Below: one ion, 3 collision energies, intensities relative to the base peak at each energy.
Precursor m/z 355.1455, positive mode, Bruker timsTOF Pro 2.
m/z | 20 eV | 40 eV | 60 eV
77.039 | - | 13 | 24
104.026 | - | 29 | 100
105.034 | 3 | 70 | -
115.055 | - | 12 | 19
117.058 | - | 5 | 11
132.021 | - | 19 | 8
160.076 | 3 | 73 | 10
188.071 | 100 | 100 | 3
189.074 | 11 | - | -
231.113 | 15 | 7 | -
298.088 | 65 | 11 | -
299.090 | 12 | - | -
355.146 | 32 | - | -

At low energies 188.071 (C11H10NO2+) dominates the spectrum; 104.026 (C7H4O+) does so at high energies.
{"adduct": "[M+H]+", "formula": "C20H19FN2O3", "smiles": "O=C(NC1CC1)c1ccc(C(=O)N2CCOc3ccc(F)cc3C2)cc1"}
